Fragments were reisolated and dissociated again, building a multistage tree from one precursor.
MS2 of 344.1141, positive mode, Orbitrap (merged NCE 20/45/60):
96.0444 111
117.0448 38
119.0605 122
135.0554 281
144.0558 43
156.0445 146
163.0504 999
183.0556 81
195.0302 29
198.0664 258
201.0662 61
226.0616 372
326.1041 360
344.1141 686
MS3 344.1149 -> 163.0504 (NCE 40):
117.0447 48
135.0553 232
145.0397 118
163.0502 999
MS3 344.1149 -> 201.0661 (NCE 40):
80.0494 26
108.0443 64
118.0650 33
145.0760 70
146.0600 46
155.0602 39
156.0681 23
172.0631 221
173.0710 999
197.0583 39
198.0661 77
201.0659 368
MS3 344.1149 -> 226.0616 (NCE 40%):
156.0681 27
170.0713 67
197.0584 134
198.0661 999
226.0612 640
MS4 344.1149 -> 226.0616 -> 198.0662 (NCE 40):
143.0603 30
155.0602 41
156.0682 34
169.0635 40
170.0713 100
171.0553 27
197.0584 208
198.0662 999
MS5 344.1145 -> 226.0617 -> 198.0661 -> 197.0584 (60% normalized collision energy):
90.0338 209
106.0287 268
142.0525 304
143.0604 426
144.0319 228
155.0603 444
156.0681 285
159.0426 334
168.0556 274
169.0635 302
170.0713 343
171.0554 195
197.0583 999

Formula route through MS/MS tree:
C19H14N5O2+ -(C7H6N2)-> C12H8N3O2+ -(CO)-> C11H8N3O+ -(H)-> C11H7N3O+
{"adduct": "[M+H]+", "formula": "C19H13N5O2", "smiles": "O=C(Nc1ccc2nc(-c3ccco3)[nH]c2c1)c1cccn2ccnc12"}
